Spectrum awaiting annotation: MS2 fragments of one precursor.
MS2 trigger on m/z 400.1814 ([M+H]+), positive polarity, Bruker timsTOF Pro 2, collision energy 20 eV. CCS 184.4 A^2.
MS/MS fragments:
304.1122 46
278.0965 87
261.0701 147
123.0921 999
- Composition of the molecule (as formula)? C20H25N5O2S
- Putative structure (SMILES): Cc1nn(C)cc1C(C)NC(=O)CCn1cnc2sc3c(c2c1=O)CCCC3
